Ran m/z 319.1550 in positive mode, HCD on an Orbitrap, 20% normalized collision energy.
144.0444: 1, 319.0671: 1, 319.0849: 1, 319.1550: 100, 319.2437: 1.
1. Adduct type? [M+H]+
2. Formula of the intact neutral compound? C19H18N4O
